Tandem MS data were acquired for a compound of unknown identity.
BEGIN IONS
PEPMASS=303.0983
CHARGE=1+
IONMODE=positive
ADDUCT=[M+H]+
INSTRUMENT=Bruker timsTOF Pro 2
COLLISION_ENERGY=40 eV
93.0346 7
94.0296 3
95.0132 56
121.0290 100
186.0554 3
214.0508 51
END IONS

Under [M+H]+, neutral M equals 303.0983 - 1.0073 = 302.0910 Da.
Formula: C15H14N2O5, +2.5 ppm, RDBE 10 (one of 51 candidates at 10 ppm).
Sub-formulas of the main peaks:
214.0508 C12H8NO3+, loss of C3H7NO2
186.0554 C11H8NO2+, loss of C4H7NO3
95.0132 C5H3O2+, loss of C10H12N2O3
94.0296 C5H4NO+, loss of C10H11NO4
Fragment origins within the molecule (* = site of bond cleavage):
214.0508 *C(=O)c1ccc(NC(=O)c2ccco2)cc1
186.0554 *c1ccc(NC(=O)c2ccco2)cc1
95.0132 *C(=O)c1ccco1
Conclusion: 3-{[4-(furan-2-amido)phenyl]formamido}propanoic acid, C15H14N2O5, O=C(O)CCNC(=O)c1ccc(NC(=O)c2ccco2)cc1.
